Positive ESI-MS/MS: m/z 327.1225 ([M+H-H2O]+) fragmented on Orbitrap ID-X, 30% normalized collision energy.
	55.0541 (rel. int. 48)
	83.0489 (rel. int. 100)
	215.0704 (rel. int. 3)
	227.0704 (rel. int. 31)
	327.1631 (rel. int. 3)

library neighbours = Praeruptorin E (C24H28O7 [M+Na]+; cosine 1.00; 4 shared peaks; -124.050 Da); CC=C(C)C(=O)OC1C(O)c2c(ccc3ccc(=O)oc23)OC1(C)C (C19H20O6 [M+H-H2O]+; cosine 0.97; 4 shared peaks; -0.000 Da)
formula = C19H20O6
name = Qianhucoumarin A
smiles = CC1(C)Oc2ccc3ccc(=O)oc3c2C(OC(=O)C(C)=CC)C1O
reported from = Peucedanum japonicum
